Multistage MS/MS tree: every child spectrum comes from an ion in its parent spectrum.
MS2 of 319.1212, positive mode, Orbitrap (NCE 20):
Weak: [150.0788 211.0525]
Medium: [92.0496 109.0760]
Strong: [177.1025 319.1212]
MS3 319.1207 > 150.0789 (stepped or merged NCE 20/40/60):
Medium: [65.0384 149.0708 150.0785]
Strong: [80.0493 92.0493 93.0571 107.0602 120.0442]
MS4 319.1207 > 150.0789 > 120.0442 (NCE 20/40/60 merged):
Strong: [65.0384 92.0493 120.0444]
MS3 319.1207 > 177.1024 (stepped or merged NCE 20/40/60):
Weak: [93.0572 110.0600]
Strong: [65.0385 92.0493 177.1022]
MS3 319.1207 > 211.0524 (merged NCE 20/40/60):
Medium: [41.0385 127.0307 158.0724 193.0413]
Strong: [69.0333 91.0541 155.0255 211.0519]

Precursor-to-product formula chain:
C17H20ClN2O2+ -(C9H10ClO)-> C8H10N2O+ -(CH4N)-> C7H6NO+
C17H20ClN2O2+ -(C7H7ClO)-> C10H13N2O+
C17H20ClN2O2+ -(C6H8N2)-> C11H12ClO2+
Adduct	[M+H]+
Formula	C17H19ClN2O2
Smiles	Cc1cc(Cl)ccc1OCCCC(=O)NCc1cccnc1
